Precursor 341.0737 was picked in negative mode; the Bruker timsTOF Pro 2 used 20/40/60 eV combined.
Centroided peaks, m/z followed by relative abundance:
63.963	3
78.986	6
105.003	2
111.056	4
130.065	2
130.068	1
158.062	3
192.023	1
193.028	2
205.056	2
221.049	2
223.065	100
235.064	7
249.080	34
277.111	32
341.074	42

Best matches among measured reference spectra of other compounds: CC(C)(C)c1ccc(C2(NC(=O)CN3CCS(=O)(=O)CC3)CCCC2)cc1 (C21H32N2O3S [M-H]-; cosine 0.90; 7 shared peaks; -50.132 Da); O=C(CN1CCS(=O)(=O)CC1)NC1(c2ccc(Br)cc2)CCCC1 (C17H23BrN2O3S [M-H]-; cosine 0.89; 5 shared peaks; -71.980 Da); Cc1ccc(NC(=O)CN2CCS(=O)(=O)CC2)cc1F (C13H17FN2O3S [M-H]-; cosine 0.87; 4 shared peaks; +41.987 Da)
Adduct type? [M-H]-
Formulas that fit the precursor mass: C15H19ClN2O3S (+1.4 ppm), C11H12F2N8OS (-3.8 ppm), C10H11FN8O5 (-7.8 ppm), C10H17ClF2N6OS (-9.2 ppm), C18H12F6 (-9.8 ppm); 107 CHNOPSFCl formulas within 10 ppm
Which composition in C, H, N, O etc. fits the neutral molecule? C15H19ClN2O3S
Determine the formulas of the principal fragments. 277.111 C15H18ClN2O-; 249.080 C13H14ClN2O-; 235.064 C12H12ClN2O-; 223.065 C11H12ClN2O-; 78.986 CH3O2S-
What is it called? N-[1-(3-chlorophenyl)cyclopropyl]-2-(1,1-dioxo-1lambda6-thiomorpholin-4-yl)acetamide
Molecular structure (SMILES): O=C(CN1CCS(=O)(=O)CC1)NC1(c2cccc(Cl)c2)CC1
